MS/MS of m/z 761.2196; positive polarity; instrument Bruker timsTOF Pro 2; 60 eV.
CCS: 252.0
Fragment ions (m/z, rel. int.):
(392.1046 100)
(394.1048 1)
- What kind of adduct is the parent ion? [2M+Na]+
- What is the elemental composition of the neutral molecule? C19H19N3O3S
